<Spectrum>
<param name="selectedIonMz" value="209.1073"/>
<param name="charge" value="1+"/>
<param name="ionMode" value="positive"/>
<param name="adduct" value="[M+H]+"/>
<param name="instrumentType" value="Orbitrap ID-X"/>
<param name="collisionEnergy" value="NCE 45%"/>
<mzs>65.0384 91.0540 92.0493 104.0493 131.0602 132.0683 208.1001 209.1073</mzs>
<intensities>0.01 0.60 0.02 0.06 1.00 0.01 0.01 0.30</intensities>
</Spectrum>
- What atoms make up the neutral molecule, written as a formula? C14H12N2
- Main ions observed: 131.0602 C8H7N2+; 91.0540 C7H7+
- Neutral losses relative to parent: C6H6 (benzene) to 131.0602
- Are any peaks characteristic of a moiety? 91.0540 = benzyl/tropylium
- What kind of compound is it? Organoheterocyclic compounds > Benzimidazoles
- Proposed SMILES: c12ccccc1nc(Cc1ccccc1)[nH]2
- What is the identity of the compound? Bendazol
- What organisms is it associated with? Illicium verum
